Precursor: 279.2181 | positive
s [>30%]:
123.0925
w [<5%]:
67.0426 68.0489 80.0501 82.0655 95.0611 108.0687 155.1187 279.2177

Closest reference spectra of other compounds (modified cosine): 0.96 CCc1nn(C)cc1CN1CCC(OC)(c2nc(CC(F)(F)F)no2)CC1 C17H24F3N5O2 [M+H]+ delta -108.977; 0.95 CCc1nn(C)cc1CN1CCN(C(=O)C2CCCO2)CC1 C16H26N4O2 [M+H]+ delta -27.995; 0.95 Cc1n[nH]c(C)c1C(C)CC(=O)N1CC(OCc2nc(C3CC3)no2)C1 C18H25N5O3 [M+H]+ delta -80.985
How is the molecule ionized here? [M+H]+
Chemical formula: C15H26N4O
Which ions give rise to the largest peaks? 123.0925 C7H11N2+, 95.0611 C5H7N2+
Annotated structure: CCc1nn(C)cc1CN1CCCC(CC(N)=O)CC1
Which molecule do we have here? 2-{1-[(3-ethyl-1-methyl-1H-pyrazol-4-yl)methyl]azepan-4-yl}acetamide
Which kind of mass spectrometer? Bruker timsTOF Pro 2
Which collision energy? 20/40/60 eV combined
Collision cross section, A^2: 167.2
